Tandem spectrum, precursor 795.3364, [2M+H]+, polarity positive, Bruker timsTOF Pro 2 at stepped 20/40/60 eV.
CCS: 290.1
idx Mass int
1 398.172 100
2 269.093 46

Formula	C21H23N3O5
Fragments	398.172 C21H24N3O5+; 269.093 C15H13N2O3+
Smiles	O=C(Nc1ccc(C(=O)N2CCC(C(=O)O)CC2)cc1)c1noc2c1CCCC2
